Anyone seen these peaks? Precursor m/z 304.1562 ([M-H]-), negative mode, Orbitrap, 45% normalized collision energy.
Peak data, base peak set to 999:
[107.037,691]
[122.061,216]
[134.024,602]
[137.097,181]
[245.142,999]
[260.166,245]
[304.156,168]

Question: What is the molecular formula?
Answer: C17H23NO4
Question: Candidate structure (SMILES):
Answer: c1cc(NC(=O)C2CCC(C)(C(=O)O)C2(C)C)ccc1OC
